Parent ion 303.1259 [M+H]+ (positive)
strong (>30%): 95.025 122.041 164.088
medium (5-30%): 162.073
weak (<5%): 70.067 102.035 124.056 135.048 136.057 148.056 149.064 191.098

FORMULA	C15H15FN4O2
FRAGMENTS	164.088 C10H11FN+; 162.073 C10H9FN+; 122.041 C7H5FN+
SMILES	O=C(NC1CCCN(c2ccccc2F)C1=O)c1cn[nH]c1
INSTRUMENT	Bruker timsTOF Pro 2
COLLISION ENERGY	60 eV
CCS	169.1
